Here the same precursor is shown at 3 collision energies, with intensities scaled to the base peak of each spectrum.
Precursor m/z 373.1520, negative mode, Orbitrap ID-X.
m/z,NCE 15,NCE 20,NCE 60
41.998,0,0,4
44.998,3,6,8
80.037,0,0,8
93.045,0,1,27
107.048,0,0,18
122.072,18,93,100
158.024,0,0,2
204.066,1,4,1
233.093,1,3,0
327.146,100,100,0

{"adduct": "[M+HCOO]-", "fragments": "327.146 C17H19N4O3-; 107.048 C5H5N3-; 93.045 C5H5N2-", "formula": "C17H20N4O3", "name": "ETHYL 2-[4-({1H,4H,5H,6H,7H-IMIDAZO[4,5-C]PYRIDINE-5-CARBONYL}AMINO)PHENYL]ACETATE", "smiles": "CCOC(=O)Cc1ccc(NC(=O)N2CCc3nc[nH]c3C2)cc1"}
